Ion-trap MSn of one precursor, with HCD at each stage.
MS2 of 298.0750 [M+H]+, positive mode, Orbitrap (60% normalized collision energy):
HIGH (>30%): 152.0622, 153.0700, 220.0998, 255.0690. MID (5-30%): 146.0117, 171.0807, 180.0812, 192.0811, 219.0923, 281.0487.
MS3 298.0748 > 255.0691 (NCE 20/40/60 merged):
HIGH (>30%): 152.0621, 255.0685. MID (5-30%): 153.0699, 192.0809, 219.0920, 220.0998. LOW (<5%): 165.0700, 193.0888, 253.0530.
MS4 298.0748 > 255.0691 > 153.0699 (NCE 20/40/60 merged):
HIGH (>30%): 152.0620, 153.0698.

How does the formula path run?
C16H13ClN3O+ -(CHNO)-> C15H12ClN2+ -(C3H3ClN2)-> C12H9+
Q: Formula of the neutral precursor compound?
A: C16H12ClN3O
Q: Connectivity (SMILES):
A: c1(=O)nc(N)c(Cl)cn1-c1cccc(-c2ccccc2)c1
